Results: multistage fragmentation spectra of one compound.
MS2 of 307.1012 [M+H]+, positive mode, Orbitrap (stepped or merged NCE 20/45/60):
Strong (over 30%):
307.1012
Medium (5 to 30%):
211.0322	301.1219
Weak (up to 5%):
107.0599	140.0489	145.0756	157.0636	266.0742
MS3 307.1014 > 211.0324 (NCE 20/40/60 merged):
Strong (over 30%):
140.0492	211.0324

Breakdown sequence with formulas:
C17H15N4S+ -(C5H8N2)-> C12H7N2S+
1. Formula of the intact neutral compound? C17H14N4S
2. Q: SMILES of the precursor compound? Cc1cc(C)n(-c2ncnc3sc(-c4ccccc4)cc23)n1
